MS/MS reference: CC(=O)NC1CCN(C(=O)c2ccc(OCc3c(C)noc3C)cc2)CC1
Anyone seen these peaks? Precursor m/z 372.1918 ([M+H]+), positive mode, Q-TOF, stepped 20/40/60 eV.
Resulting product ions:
large [over 30%]: 121.029 [C7H5O2+]. medium [5 to 30%]: 93.034 [C6H5O+], 110.061 [C6H8NO+], 230.082 [C13H12NO3+], 372.193 [C20H26N3O4+].
Collision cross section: 196.1
